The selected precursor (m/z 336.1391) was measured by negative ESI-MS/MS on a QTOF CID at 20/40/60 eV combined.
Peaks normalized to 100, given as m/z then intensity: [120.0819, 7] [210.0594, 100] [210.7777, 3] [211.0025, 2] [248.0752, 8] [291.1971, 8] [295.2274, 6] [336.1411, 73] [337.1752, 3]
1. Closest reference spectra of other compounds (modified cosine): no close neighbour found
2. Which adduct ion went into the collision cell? [M-H]-
3. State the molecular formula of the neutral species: C16H23N3O3S
4. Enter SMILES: c1cc(C)c(C)cc1S(=O)(=O)NC(C)c1nc(C(C)(C)C)no1
